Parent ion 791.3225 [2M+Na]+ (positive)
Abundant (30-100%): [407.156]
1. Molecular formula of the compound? C19H23F3N2O3
2. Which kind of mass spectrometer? Bruker timsTOF Pro 2
3. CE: 40 eV
4. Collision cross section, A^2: 272.0
